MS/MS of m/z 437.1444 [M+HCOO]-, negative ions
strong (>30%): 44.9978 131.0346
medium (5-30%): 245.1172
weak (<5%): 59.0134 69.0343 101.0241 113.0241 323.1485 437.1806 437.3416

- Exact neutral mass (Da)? 392.1471
- What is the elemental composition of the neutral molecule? C20H24O8
- Report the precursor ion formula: C21H25O10-
- Diagnostic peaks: 59.0134 = acetate or sugar cross-ring ion
- What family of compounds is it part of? Lipids and lipid-like molecules > Prenol lipids > Terpene lactones
- Which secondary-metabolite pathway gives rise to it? Terpenoids > Sesquiterpenoids
- Annotation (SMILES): C=CC12COC(=O)C(=C)C1C(O)C(C(=C)C(=O)OC)C(OC(=O)C(=C)CO)C2
- Which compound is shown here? Vernodalol
- Instrument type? Orbitrap ID-X
- Which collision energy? 20% (normalized)
